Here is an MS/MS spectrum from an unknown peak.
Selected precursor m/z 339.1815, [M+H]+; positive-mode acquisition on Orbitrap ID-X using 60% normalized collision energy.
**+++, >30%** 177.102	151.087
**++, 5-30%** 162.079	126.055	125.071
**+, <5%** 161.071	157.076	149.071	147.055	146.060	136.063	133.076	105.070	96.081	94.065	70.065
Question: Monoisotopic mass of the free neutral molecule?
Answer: 338.1743
Question: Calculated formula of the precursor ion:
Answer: C19H23N4O2+
Question: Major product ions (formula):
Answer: 177.102 C10H13N2O+, 162.079 C9H10N2O+, 151.087 C8H11N2O+, 149.071 C8H9N2O+, 125.071 C6H9N2O+
Question: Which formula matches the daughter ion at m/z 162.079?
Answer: C9H10N2O+
Question: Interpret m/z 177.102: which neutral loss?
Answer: C9H10N2O
Question: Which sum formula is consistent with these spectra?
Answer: C19H22N4O2
Question: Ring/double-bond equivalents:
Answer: 11
Question: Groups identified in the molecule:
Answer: methoxy; tertiary amine; aniline nitrogen; benzene ring; pyridine; piperazine
Question: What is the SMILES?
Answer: COc1ccnc(N2CCN(C(C)c3nc4ccccc4o3)CC2)c1
